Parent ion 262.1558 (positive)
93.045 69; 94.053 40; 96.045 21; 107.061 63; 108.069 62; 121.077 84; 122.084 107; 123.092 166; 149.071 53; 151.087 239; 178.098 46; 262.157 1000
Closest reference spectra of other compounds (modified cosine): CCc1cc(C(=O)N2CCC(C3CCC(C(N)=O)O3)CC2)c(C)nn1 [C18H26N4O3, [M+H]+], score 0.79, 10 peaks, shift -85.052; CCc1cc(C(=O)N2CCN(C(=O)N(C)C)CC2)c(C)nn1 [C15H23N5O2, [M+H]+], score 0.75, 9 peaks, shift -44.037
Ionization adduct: [M+H]+
Best-fit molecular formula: C14H19N3O2
Label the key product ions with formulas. 151.087 C8H11N2O+; 123.092 C7H11N2+; 122.084 C7H10N2+
Degrees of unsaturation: 7
Predicted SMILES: CCc1cc(C(=O)N2CC(O)C3(CC3)C2)c(C)nn1
Instrument: Bruker timsTOF Pro 2
Which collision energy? 20/40/60 eV combined
CCS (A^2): 165.2
